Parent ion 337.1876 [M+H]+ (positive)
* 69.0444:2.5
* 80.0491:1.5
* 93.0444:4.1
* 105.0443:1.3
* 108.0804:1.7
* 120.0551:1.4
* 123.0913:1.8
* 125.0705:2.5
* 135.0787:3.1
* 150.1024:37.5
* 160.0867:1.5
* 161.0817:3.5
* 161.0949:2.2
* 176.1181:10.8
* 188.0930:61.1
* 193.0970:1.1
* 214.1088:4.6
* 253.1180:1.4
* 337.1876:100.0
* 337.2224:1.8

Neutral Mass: 336.1811
Formula: C17H20N8
Fragments: 188.0930 C9H10N5+, 176.1181 C10H14N3+, 150.1024 C8H12N3+
Smiles: CCc1cnc(N2CCN(c3cc(-n4cccn4)ncn3)CC2)nc1
Instrument: Orbitrap ID-X
Collision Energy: merged NCE 20/45/60
